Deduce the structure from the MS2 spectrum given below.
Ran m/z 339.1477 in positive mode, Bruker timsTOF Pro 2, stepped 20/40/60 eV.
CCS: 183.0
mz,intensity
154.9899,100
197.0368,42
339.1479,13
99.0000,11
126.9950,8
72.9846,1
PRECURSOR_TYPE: [M+H]+
From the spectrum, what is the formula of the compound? C17H23ClN2O3
Identify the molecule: 1-[2-chloro-4-(propan-2-yloxy)benzoyl]-N,3-dimethylpyrrolidine-3-carboxamide
Proposed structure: CNC(=O)C1(C)CCN(C(=O)c2ccc(OC(C)C)cc2Cl)C1
